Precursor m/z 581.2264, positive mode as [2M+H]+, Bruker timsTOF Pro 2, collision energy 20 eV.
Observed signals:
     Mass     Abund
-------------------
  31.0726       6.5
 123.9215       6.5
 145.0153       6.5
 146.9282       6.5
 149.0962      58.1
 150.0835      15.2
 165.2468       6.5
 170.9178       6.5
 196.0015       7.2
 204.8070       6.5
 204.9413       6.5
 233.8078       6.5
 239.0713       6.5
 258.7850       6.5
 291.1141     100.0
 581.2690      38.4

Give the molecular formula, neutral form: C15H18N2O2S. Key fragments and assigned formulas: 149.0962 C10H13O+. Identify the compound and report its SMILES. COc1ccccc1C(C)(C)NC(=O)c1csc(C)n1.
